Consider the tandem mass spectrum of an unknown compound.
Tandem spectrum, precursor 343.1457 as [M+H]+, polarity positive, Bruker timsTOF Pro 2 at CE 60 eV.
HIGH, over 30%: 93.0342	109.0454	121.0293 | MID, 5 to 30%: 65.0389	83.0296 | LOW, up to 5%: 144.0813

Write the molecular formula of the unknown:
C19H19FN2O3
What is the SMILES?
O=C(Cc1ccccc1F)N1CCN(C(=O)c2cccc(O)c2)CC1
